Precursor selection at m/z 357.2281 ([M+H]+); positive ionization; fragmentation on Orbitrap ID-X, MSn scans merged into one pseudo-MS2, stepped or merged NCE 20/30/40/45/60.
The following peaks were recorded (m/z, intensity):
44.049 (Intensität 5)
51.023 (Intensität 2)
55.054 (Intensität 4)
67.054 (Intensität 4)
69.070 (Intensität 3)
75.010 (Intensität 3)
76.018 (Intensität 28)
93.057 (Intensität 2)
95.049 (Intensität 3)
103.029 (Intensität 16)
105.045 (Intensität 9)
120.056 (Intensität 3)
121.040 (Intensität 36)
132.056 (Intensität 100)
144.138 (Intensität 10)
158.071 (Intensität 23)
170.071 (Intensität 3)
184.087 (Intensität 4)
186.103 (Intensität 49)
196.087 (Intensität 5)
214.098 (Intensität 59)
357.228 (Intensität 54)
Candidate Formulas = C20H28N4O2 (-1.1 ppm), C15H31F3N4S (-3.7 ppm), C17H29FN4O3 (-4.3 ppm); 18 CHNOPSFCl formulas within 5 ppm
Formula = C20H28N4O2
Fragments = 214.098 C12H12N3O+; 186.103 C11H12N3+; 132.056 C7H6N3+
Rdbe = 9
Smiles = CC(C)C1CN(C(=O)C2CCN(c3ccc(C#N)cn3)CC2)CCCO1
